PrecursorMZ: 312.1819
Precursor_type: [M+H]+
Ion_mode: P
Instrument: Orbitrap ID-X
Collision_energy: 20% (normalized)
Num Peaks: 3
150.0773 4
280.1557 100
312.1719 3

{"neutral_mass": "311.1746", "formula": "C17H21N5O", "precursor_ion": "C17H22N5O+", "rdbe": "10", "smiles": "CCC(CNc1ncnc2c1ncn2C)(OC)c1ccccc1"}
